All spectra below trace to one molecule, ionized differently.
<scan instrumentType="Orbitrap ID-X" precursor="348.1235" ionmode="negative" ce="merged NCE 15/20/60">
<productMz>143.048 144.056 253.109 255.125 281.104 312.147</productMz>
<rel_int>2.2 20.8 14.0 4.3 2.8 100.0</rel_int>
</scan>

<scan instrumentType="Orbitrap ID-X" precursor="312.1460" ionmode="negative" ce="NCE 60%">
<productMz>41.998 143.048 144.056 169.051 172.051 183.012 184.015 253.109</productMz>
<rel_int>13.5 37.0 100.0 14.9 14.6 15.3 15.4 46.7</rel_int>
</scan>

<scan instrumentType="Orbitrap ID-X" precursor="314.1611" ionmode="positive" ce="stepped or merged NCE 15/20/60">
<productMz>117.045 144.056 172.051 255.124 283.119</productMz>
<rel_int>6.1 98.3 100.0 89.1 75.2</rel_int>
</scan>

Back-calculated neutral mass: 313.1541 from 348.1235 as [M+Cl]-, 313.1533 from 312.1460 as [M-H]-, 313.1538 from 314.1611 as [M+H]+.
formula: C16H19N5O2
fragments: from the [M-H]- precursor, 253.109 C14H13N4O-; 172.051 C9H6N3O-; 169.051 C9H5N4-; 144.056 C8H6N3-; 143.048 C8H5N3-
smiles: C1CCCN(C(=O)c2cccc(-c3ncn[nH]3)c2)C1C(=O)NC
